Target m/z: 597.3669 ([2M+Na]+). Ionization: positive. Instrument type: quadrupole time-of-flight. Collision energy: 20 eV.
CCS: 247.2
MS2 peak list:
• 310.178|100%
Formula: C18H25NO2
Precursor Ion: C36H50N2NaO4+
